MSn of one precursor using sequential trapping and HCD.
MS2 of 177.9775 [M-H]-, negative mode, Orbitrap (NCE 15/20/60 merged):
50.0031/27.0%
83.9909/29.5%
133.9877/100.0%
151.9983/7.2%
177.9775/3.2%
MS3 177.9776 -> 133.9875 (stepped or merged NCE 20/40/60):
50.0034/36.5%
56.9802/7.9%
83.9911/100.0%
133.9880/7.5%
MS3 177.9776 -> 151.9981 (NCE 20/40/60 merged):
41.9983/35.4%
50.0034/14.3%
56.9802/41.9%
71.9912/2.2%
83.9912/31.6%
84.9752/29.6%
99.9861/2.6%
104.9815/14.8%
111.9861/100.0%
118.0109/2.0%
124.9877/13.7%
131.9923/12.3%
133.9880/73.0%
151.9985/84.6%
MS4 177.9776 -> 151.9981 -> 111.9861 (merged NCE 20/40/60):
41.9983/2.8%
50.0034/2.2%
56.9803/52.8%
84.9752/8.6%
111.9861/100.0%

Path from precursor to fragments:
C5H2F2NO2S- -(CO2)-> C4H2F2NS-
FORMULA	C5H3F2NO2S
SMILES	O=C(O)C(F)(F)c1nccs1
